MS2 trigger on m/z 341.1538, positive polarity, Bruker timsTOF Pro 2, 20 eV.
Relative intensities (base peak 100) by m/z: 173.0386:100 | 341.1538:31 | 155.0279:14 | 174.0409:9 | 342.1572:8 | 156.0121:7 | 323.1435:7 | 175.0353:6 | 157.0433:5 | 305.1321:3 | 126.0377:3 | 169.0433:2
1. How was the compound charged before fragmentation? [M+H]+
2. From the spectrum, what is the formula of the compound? C16H24N2O4S
3. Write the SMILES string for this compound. Cc1sc(CNC(=O)C(O)C2CCCCCCC2)nc1C(=O)O
4. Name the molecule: 2-[(2-cyclooctyl-2-hydroxyacetamido)methyl]-5-methyl-1,3-thiazole-4-carboxylic acid
